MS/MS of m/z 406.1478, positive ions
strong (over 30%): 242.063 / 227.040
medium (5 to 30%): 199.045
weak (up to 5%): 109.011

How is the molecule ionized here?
[M+H-H2O]+
Predicted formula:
C24H25NO4S
Determine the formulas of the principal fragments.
242.063 C14H12NOS+
Structure, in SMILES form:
c1cc(C(CC(=O)c2ccc(OC)cc2)Sc2ccccc2N)cc(OC)c1OC
Instrument:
Orbitrap ID-X
Collision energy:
NCE 15/20/60 merged
